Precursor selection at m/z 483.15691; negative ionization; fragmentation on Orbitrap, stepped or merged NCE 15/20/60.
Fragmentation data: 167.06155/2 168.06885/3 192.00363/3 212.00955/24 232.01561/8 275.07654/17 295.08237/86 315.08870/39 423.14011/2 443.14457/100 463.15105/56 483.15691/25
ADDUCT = [M-H]-
NEUTRAL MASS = 484.1657
PRECURSOR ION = C24H22F3N6S-
FRAGMENTS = 463.15105 C24H21F2N6S-, 443.14457 C24H20FN6S-, 295.08237 C13H13F2N4S-
NEUTRAL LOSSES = FH (hydrogen fluoride) to 463.15105
FORMULA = C24H23F3N6S
RDBE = 15
GROUPS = tertiary amine, aniline nitrogen, nitrile, benzene ring, indole, piperidine, thiophene
SMILES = c1(NC2CCN(Cc3ccc4[nH]c(C#N)cc4c3C)CC2)ncnc2sc(CC(F)(F)F)cc12
